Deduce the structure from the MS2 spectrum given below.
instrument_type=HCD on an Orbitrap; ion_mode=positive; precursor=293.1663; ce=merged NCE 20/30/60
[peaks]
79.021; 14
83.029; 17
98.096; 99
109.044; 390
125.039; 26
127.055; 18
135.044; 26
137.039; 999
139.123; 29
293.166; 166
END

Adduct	[M+H]+
Formula	C16H21FN2O2
Groups	amide; benzene ring; piperidine; aryl fluoride
Smiles	C(=O)(c1ccc(F)cc1C)N1CCC(CNC(C)=O)CC1
